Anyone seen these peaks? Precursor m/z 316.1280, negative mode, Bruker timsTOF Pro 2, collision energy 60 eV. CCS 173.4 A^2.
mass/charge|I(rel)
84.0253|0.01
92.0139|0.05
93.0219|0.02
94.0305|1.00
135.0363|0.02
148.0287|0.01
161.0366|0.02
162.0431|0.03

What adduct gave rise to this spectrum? [M-H]-. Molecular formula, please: C14H18F3N3O2. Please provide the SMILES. CC1(C)CN(CC(F)(F)F)CCN1C(=O)c1cccc(=O)[nH]1.
